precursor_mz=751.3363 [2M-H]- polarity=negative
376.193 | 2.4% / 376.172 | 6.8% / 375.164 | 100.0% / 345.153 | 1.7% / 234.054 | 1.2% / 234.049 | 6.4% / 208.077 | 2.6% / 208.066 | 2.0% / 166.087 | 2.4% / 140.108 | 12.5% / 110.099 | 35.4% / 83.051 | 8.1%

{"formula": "C19H22F2N4O2", "smiles": "Cn1nc(-c2ccc(F)cc2F)cc1NC(=O)N1CCOCC2(CCC2)C1", "instrument": "Bruker timsTOF Pro 2", "collision_energy": "60 eV", "ccs": "270.6"}
